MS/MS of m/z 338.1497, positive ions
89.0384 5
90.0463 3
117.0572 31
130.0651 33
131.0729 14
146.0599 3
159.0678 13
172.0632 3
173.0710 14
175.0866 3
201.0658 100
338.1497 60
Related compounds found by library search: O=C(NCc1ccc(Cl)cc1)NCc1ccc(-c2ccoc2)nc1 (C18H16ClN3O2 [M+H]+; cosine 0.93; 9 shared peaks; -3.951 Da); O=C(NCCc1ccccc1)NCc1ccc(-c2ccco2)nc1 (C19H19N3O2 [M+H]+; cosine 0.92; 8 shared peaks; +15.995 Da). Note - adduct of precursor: [M+H]+. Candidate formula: C19H19N3O3. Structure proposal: CCOc1ccc(NC(=O)NCc2ccnc(-c3ccco3)c2)cc1. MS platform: Orbitrap ID-X, MSn scans merged into one pseudo-MS2. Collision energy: NCE 15/20/40/45/60 merged.
